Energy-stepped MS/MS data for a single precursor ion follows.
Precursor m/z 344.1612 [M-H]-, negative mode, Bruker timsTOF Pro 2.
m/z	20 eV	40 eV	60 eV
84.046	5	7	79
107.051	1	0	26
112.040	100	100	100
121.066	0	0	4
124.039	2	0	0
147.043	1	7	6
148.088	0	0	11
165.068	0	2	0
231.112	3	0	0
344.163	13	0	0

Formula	C18H23N3O4
Smiles	CNC(=O)C1CC(=O)N(C2CN(C(=O)COc3ccc(C)cc3)C2)C1
Name	N-methyl-1-{1-[2-(4-methylphenoxy)acetyl]azetidin-3-yl}-5-oxopyrrolidine-3-carboxamide
